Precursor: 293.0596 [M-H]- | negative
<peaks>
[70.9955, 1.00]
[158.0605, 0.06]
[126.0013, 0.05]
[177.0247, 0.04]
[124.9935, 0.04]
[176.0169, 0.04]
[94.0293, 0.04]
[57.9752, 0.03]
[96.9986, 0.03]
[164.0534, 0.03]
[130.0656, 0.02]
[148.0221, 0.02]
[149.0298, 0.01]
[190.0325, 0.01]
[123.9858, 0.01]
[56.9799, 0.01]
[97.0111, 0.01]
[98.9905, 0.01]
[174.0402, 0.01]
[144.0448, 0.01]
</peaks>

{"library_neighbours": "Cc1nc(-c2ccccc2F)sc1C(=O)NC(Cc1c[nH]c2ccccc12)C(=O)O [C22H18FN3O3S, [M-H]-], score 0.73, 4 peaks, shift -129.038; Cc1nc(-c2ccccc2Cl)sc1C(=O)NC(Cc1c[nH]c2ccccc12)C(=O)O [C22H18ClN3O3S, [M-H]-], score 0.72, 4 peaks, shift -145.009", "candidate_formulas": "C11H16F2N2OS2 (-1.1 ppm), C13H14N2O4S (-1.9 ppm), C7H17Cl2FN4O3 (+2.4 ppm), C12H12FN4O2P (-4.5 ppm); 28 CHNOPSFCl formulas within 5 ppm", "formula": "C13H14N2O4S", "smiles": "c1coc(-c2nc(C(=O)N(C)C(C)C(=O)O)c(C)s2)c1", "instrument": "Orbitrap ID-X", "collision_energy": "60% (normalized)"}
